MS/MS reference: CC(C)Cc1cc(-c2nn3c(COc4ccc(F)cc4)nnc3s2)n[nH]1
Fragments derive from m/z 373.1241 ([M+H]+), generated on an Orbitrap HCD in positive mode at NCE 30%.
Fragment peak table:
83.9901 <12> 150.1024 <7> 261.0916 <20> 262.0994 <100> 373.1235 <10>
